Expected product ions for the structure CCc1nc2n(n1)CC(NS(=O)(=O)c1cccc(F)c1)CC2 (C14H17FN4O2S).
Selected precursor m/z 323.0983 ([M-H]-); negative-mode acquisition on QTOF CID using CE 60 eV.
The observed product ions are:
INTENSE, over 30%: [95.030 [C6H4F-] 110.041]
MODERATE, 5 to 30%: [79.980 [H2NO2S-] 90.034 95.048 110.072 [C5H8N3-] 111.025 174.003 [C6H5FNO2S-]]
CCS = 175.6
